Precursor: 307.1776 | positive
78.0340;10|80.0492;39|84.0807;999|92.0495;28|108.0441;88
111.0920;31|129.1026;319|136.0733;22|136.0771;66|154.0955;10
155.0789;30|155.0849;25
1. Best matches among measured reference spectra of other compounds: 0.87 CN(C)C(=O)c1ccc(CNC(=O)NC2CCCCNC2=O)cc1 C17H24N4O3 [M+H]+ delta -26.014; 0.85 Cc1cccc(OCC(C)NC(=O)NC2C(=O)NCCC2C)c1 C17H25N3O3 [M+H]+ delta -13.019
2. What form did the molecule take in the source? [M+H]+
3. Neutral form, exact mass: 306.1692
4. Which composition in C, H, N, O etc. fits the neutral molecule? C15H22N4O3
5. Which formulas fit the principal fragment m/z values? 136.0771 C8H10NO+, 129.1026 C6H13N2O+, 108.0441 C6H6NO+, 84.0807 C5H10N+, 80.0492 C5H6N+
6. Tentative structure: CCOc1ncccc1CNC(=O)NC1CCCCNC1=O
7. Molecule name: 3-[(2-ethoxypyridin-3-yl)methyl]-1-(2-oxoazepan-3-yl)urea
8. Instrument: Bruker timsTOF Pro 2
9. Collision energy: 40 eV
10. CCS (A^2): 169.7
